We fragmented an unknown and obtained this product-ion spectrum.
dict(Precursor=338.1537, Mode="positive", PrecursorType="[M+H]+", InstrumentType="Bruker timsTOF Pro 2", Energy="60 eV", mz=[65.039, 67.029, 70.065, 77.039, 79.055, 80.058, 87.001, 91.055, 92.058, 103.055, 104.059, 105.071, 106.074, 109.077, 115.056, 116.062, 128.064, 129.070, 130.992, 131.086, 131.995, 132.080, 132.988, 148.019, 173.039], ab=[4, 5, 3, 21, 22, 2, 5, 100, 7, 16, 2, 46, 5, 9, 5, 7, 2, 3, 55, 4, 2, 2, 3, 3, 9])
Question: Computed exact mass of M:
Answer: 337.1460
Question: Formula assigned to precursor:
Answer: C16H24N3O3S+
Question: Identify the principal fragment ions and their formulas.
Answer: 130.992 C3H3N2O2S+; 116.062 C9H8+; 109.077 C6H9N2+; 105.071 C8H9+; 103.055 C8H7+; 91.055 C7H7+; 79.055 C6H7+; 77.039 C6H5+
Question: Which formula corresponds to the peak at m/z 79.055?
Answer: C6H7+
Question: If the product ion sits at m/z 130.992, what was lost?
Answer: C13H21NO
Question: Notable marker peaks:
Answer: 91.055 = benzyl/tropylium, 77.039 = phenyl
Question: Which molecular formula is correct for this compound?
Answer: C16H23N3O3S
Question: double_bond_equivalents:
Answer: 7
Question: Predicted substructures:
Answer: alcohol, sulfonamide, benzene ring, imidazole
Question: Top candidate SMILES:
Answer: CC(c1ccccc1)C(CO)NS(=O)(=O)c1cn(C(C)C)cn1
Question: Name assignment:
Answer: N-(1-hydroxy-3-phenylbutan-2-yl)-1-(propan-2-yl)-1H-imidazole-4-sulfonamide
